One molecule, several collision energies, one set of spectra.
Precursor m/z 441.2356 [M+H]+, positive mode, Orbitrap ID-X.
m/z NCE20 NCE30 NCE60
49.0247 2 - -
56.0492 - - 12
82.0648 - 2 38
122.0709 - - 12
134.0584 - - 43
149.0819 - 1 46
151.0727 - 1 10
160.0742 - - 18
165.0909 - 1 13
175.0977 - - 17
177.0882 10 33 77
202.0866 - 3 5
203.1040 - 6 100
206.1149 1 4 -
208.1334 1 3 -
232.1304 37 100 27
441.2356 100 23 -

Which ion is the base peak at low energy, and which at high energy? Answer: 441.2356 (C21H29N8O3+) and 203.1040 (C9H11N6+), respectively.
1. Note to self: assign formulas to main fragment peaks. 232.1304 C10H14N7+; 203.1040 C9H11N6+; 177.0882 C7H9N6+; 165.0909 C10H13O2+; 122.0709 C6H8N3+; 82.0648 C5H8N+; 56.0492 C3H6N+
2. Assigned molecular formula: C21H28N8O3
3. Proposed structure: COc1ccc(CCNC(=O)CN2CCN(c3ncnc4c3nnn4C)CC2)cc1OC
